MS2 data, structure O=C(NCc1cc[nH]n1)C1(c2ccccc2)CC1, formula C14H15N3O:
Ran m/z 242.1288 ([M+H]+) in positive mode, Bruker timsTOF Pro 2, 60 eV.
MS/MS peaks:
strong (>30%): 91.0546 [C7H7+] 115.0547 [C9H7+]
medium (5-30%): 117.0698 [C9H9+]
weak (<5%): 65.0389 81.0453 [C4H5N2+] 89.0388 [C7H5+]
Collision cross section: 156.4
